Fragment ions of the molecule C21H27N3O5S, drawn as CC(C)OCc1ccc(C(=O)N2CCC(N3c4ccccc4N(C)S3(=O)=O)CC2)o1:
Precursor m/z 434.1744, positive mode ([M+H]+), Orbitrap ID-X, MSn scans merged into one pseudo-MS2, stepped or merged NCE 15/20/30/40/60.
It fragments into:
strong (>30%): 53.0385 81.0333 159.0915 374.1164
medium (5-30%): 119.0601 167.0704 187.1228 434.1740
